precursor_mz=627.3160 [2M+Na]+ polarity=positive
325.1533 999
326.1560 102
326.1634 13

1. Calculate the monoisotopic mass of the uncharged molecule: 302.1630
2. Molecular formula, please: C17H22N2O3
3. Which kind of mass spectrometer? Bruker timsTOF Pro 2
4. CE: 60 eV
5. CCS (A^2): 254.4
